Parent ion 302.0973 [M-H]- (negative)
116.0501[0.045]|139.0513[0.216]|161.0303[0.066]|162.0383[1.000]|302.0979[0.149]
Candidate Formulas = C10H20F2NO5P (-0.5 ppm), C15H17N3O2S (+1.4 ppm), C14H22ClNO2S (-4.6 ppm), C17H18ClNO2 (+6.5 ppm); 45 CHNOPSFCl formulas within 10 ppm
Formula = C15H17N3O2S
Precursor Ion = C15H16N3O2S-
Fragments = 162.0383 C9H8NS-; 161.0303 C9H7NS-; 139.0513 C6H7N2O2-
Groups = amide; lactam; pyridine; thiophene
Name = 3,4-dimethyl-N-{[(2R)-5-oxopyrrolidin-2-yl]methyl}thieno[2,3-b]pyridine-2-carboxamide
Smiles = Cc1ccnc2sc(C(=O)NCC3CCC(=O)N3)c(C)c12
Instrument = Bruker timsTOF Pro 2
Collision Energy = stepped 20/40/60 eV
Ccs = 176.4
